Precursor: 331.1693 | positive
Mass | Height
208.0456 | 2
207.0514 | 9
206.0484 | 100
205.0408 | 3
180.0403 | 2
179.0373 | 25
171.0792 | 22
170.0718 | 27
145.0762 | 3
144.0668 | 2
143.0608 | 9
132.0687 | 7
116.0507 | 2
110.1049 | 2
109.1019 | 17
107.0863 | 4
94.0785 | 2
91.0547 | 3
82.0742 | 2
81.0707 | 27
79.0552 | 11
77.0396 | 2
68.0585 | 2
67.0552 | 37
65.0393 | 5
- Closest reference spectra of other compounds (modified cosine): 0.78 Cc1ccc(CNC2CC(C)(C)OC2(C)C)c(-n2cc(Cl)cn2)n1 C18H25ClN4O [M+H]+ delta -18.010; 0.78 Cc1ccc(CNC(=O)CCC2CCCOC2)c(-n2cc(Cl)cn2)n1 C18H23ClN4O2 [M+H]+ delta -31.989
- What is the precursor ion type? [M+H]+
- Which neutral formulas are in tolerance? C15H23F5O2 (+0.6 ppm), C18H23ClN4 (+2.7 ppm), C14H29F2O2PS (+8.0 ppm); 46 CHNOPSFCl formulas within 10 ppm
- Chemical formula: C18H23ClN4
- Enter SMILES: Cc1ccc(CNC(C)C2CC2C2CC2)c(-n2cc(Cl)cn2)n1
- MS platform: Bruker timsTOF Pro 2
- Collision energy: 40 eV
- CCS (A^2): 183.4
